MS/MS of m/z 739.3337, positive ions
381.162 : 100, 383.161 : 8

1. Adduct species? [2M+Na]+
2. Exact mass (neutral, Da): 358.1715
3. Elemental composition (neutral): C20H26N2O2S
4. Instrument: Bruker timsTOF Pro 2
5. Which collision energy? 40 eV
6. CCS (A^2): 276.9
